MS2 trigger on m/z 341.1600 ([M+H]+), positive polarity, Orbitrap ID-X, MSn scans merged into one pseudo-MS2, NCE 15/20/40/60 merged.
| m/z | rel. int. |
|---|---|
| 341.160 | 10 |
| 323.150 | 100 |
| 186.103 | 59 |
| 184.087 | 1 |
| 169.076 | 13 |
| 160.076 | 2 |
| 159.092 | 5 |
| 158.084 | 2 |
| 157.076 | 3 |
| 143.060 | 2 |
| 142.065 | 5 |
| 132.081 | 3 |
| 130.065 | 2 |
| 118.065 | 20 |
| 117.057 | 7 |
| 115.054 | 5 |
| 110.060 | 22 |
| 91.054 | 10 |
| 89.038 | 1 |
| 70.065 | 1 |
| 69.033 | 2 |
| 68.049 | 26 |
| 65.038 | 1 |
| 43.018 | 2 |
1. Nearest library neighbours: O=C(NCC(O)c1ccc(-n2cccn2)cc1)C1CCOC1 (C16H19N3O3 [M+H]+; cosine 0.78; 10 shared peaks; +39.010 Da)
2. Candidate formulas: C15H24ClF3N2O (-0.6 ppm), C10H21F5N4O3 (-1.9 ppm), C18H20N4O3 (-2.4 ppm), C10H22ClFN8O2 (-3.2 ppm), C8H21ClF4N8 (+3.9 ppm); 27 CHNOPSFCl formulas within 5 ppm
3. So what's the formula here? C18H20N4O3
4. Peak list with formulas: 323.150 C18H19N4O2+, 186.103 C11H12N3+, 169.076 C11H9N2+, 118.065 C8H8N+, 117.057 C8H7N+, 110.060 C6H8NO+, 91.054 C7H7+, 68.049 C4H6N+
5. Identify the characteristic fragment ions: 91.054 = benzyl/tropylium
6. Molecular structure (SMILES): Cc1noc(C)c1CC(=O)NCC(O)c1ccc(-n2cccn2)cc1
